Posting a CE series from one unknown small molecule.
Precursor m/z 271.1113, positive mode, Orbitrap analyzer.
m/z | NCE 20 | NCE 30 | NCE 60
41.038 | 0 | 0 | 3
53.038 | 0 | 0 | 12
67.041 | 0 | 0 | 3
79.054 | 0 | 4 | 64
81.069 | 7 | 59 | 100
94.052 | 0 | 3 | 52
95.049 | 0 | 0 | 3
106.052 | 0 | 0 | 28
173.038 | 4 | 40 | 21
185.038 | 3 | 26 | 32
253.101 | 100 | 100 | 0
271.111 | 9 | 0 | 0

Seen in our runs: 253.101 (C12H17N2O2S+) tops the low-energy scan, 81.069 (C6H9+) tops the high-energy scan.
Adduct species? [M+H]+
What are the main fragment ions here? 253.101 C12H17N2O2S+; 185.038 C7H9N2O2S+; 173.038 C6H9N2O2S+; 106.052 C6H6N2+; 94.052 C5H6N2+; 81.069 C6H9+; 79.054 C6H7+; 53.038 C4H5+
Q: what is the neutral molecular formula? C12H18N2O3S
Annotation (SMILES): CS(=O)(=O)c1ccc(NCC2(O)CCCC2)nc1
